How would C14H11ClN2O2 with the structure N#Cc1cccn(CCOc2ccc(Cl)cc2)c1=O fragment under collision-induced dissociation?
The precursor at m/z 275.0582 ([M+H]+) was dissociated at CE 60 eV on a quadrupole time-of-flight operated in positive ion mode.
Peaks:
≤ 5 %: m/z 122.0377, 119.0505 [C8H7O+], 118.0515, 105.0454 [C6H5N2+], 91.0615
5–30 %: m/z 147.0563, 125.0161 [C7H6Cl+], 102.0480 [C8H6+], 98.9997 [C5H4Cl+], 92.0373 [C5H4N2+], 91.0548 [C7H7+], 84.9848, 76.0185 [C5H2N+], 75.0243 [C6H3+], 75.0104 [C5HN+], 74.0165 [C6H2+]
> 30 %: m/z 121.0408, 111.0006 [C6H4Cl+], 103.0296 [C6H3N2+], 93.0455 [C5H5N2+]
